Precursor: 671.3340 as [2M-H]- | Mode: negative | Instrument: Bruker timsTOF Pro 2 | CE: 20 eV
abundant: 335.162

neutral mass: 336.1699
formula: C18H20N6O
fragments: 335.162 C18H19N6O-
